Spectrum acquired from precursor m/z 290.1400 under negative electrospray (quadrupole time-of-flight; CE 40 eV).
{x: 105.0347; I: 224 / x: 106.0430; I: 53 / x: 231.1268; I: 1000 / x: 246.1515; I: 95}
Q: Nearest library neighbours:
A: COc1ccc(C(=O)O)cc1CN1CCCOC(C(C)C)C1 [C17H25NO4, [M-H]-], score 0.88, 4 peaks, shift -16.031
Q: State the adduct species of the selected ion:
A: [M-H]-
Q: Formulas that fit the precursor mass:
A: C16H21NO4 (+0.7 ppm), C11H21F4NO3 (+5.2 ppm), C17H22FNS (+5.4 ppm), C14H26FNS2 (-6.2 ppm), C12H17N7O2 (+10.0 ppm); 17 CHNOPSFCl formulas within 10 ppm
Q: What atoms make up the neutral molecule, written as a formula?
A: C16H21NO4
Q: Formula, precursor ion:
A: C16H20NO4-
Q: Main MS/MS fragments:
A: 246.1515 C15H20NO2-, 231.1268 C14H17NO2-, 105.0347 C7H5O-
Q: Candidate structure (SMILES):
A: COc1ccc(C(=O)O)cc1CN1CCOC2CCCC21
Q: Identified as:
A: rac-3-{[(4aR,7aS)-octahydrocyclopenta[b][1,4]oxazin-4-yl]methyl}-4-methoxybenzoic acid
